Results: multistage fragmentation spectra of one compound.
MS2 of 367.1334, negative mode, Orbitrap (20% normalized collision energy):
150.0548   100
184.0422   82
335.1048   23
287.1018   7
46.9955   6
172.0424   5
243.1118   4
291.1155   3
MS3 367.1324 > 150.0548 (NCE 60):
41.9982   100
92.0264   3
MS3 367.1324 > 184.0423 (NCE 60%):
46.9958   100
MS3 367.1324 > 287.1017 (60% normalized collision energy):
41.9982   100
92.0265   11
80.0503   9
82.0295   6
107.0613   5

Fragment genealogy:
C17H23N2O5S- -(C2H8OS)-> C15H15N2O4-
adduct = [M-H]-
formula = C17H24N2O5S
smiles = N(CCC(=O)NC(CCSC)C(=O)OC)C(=O)c1cccc(OC)c1
